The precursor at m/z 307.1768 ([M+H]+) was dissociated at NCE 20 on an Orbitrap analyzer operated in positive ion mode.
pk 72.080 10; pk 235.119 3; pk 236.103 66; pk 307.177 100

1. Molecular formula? C15H22N4O3
2. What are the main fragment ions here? 235.119 C11H15N4O2+, 72.080 C4H10N+
3. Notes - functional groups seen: alcohol, pyridine, pyrimidine
4. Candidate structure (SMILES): CCc1cnc2c(c1NC(CC)CO)c(=O)n(C)c(=O)n2C
